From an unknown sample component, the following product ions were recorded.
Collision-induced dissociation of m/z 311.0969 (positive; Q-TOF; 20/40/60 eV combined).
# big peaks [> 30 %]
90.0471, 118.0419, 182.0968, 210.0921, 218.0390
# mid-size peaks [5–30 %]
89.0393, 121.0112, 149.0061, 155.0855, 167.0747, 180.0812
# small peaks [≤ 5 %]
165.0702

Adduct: [M+H]+
Formula: C16H14N4OS
Smiles: O=C(Nc1ccccc1)c1ccc(CSc2nnc[nH]2)cc1
